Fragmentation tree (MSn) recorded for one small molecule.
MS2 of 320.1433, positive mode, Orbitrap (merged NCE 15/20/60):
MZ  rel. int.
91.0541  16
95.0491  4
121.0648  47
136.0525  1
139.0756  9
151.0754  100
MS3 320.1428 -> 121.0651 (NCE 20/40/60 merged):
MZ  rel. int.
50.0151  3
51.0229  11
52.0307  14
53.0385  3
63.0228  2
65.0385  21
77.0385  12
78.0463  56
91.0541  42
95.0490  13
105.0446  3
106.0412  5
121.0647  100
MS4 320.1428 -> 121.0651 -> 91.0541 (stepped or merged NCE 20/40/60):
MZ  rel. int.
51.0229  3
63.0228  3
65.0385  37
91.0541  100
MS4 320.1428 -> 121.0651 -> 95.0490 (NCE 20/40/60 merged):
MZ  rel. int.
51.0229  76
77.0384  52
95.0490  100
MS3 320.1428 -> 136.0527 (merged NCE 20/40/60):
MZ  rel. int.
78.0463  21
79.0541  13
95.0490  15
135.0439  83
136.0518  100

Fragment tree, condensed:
C16H22N3O2S+ -(C8H13N3OS)-> C8H9O+ -(CH2O)-> C7H7+
C16H22N3O2S+ -(C8H13N3OS)-> C8H9O+ -(C2H2)-> C6H7O+
C16H22N3O2S+ -(C8H14N3S)-> C8H8O2+
Selected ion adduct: [M+H]+. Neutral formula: C16H21N3O2S. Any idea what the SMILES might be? COc1ccc(CNCCCSc2ncccn2)c(OC)c1. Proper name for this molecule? N-(2,4-dimethoxybenzyl)-N-[3-(2-pyrimidinylsulfanyl)propyl]amine.
